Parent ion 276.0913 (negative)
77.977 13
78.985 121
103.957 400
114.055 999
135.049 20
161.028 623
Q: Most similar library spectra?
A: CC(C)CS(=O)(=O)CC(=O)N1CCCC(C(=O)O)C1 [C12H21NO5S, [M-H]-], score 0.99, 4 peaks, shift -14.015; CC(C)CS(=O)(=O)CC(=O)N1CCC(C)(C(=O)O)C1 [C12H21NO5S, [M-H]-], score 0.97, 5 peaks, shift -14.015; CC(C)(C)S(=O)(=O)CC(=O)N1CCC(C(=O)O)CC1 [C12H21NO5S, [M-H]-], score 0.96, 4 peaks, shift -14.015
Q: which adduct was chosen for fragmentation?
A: [M-H]-
Q: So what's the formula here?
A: C11H19NO5S
Q: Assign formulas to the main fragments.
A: 161.028 C6H9O3S-; 114.055 C5H8NO2-; 103.957 C2O3S-
Q: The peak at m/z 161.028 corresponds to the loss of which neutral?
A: C5H9NO2
Q: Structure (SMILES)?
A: CC(C)CS(=O)(=O)CC(=O)N1CCC(C(=O)O)C1
Q: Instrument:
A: Bruker timsTOF Pro 2
Q: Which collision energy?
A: 40 eV
Q: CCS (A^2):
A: 173.8
